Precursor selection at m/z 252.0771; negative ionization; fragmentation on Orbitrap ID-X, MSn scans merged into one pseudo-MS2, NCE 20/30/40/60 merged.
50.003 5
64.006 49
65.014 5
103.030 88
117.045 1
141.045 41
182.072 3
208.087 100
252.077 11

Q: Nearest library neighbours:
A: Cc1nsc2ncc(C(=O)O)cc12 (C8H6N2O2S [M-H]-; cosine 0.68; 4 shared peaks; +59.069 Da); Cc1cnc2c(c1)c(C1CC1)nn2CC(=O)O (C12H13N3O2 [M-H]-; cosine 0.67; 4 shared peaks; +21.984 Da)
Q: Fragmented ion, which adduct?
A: [M-H]-
Q: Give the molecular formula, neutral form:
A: C14H11N3O2
Q: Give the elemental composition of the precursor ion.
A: C14H10N3O2-
Q: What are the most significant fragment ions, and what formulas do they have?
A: 208.087 C13H10N3-
Q: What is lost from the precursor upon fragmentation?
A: CO2 (carbon dioxide) to 208.087
Q: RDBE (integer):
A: 11
Q: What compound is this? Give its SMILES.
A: Cc1nn(-c2ccccc2)c2ncc(C(=O)O)cc12
